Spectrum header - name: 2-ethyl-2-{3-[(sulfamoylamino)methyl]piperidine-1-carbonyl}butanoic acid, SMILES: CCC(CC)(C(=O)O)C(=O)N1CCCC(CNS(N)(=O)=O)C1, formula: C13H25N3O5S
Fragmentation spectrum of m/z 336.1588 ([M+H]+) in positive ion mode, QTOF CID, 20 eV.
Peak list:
115.0757 <9>(C6H11O2+) 115.1237 <35>(C6H15N2+) 141.1027 <70>(C7H13N2O+) 177.0703 <22>(C6H13N2O2S+) 194.0971 <32>(C6H16N3O2S+)
211.1809 <39>(C12H23N2O+) 213.1977 <8>(C12H25N2O+) 239.1760 <27>(C13H23N2O2+) 257.1870 <47>(C13H25N2O3+) 273.1272 <28>(C12H21N2O3S+)
290.1536 <17>(C12H24N3O3S+) 291.1388 <22>(C12H23N2O4S+) 301.1217 <6>(C13H21N2O4S+) 318.1487 <60>(C13H24N3O4S+) 319.1331 <100>(C13H23N2O5S+)
336.1590 <19>(C13H26N3O5S+)
CCS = 171.8
